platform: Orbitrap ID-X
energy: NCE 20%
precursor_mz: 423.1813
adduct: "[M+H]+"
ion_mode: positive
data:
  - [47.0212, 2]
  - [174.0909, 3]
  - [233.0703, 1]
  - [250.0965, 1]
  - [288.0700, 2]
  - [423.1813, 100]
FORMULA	C26H22N4O2
SMILES	C(CNC(=O)c1cc(-c2ccccn2)nc2ccccc12)c1c[nH]c2ccc(OC)cc12
NAME	N-[2-(5-METHOXY-1H-INDOL-3-YL)ETHYL]-2-(PYRIDIN-2-YL)QUINOLINE-4-CARBOXAMIDE
